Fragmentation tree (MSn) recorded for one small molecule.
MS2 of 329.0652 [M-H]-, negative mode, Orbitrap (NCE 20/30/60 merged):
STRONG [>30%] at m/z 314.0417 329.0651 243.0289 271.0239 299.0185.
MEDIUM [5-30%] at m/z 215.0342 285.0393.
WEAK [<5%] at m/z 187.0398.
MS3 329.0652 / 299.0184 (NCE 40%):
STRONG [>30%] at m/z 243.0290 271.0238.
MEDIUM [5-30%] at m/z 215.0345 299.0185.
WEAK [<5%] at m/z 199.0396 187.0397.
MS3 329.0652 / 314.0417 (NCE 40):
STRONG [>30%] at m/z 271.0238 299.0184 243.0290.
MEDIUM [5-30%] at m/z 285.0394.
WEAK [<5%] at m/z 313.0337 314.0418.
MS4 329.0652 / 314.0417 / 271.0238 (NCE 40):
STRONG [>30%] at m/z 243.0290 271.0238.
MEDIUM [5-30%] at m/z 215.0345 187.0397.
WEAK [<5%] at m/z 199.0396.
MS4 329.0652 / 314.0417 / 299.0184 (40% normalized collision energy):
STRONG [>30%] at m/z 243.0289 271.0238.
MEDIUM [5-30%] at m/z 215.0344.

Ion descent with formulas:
C17H13O7-, minus C2H6 gives C15H7O7-
C17H13O7-, minus CH3 gives C16H10O7-, minus C2H3O gives C14H7O6-
C17H13O7-, minus CH3 gives C16H10O7-, minus CH3 gives C15H7O7-
Formula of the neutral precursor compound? C17H14O7
Assigned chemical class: Benzenoids > Anthracenes > Anthraquinones
Compound: Aurantio-obtusin
Which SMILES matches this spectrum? COc1c(O)cc2c(c1O)C(=O)c1c(cc(C)c(O)c1OC)C2=O
